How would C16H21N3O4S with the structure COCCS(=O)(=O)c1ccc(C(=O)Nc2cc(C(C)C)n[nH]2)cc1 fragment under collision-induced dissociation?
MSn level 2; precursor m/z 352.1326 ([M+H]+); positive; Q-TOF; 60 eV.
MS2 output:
Ion m/z;height;label
76.031;3;C6H4+
77.039;6;C6H5+
93.033;3;
102.034;2;C7H4N+
104.026;9;
105.034;7;C7H5O+
121.029;7;
142.053;3;
168.056;15;C10H6N3+
169.065;10;
195.080;4;
196.088;12;C12H10N3+
199.111;6;
211.111;100;
229.123;3;
CCS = 194.5
